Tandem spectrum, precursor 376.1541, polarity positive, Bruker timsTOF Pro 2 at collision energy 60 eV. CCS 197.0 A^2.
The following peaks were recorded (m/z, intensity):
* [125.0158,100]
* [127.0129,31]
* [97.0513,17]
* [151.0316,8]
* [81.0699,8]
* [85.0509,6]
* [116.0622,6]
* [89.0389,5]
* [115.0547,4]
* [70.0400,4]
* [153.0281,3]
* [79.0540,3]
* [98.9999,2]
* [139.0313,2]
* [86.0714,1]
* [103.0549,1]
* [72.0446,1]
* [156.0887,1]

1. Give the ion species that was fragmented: [M+H]+
2. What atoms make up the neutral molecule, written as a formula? C18H22ClN5O2
3. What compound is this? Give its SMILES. CNC(=O)Cn1cnc(NC(=O)C2(c3cccc(Cl)c3)CCCCC2)n1
